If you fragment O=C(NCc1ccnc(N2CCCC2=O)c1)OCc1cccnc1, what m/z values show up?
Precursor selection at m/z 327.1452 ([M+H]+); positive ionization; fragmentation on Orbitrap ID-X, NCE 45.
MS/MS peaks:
65.0382;0.061 92.0491;1.000 [C6H6N+] 94.0648;0.030 [C6H8N+] 110.0597;0.026 [C6H8NO+] 181.0759;0.021 190.0974;0.030 [C10H12N3O+] 266.1291;0.054 283.1559;0.030 [C16H19N4O+]
